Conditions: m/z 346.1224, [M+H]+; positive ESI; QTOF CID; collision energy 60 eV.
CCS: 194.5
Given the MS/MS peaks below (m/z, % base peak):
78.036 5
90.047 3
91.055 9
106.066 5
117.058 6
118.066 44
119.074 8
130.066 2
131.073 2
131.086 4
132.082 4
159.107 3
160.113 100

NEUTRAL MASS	345.1147
PRECURSOR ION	C17H20N3O3S+
FRAGMENTS	118.066 C8H8N+, 117.058 C8H7N+, 106.066 C7H8N+, 91.055 C7H7+, 78.036 C2H8NS+
DIAGNOSTIC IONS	91.055 = benzyl/tropylium
FORMULA	C17H19N3O3S
RDBE	10
GROUPS	amide; sulfonamide; benzene ring; pyridine; pyrrolidine
SMILES	O=C(NCc1ccc(S(=O)(=O)N2CCCC2)cc1)c1ccccn1
